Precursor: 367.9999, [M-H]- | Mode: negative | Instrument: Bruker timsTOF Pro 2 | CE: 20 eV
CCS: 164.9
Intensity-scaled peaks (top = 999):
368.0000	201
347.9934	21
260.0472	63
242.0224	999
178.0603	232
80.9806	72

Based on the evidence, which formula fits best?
C11H10F3N3O4S2
Annotation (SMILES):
FC(F)(F)Cn1nc(NS(=O)(=O)c2cc(C(=O)O)cs2)cc1C
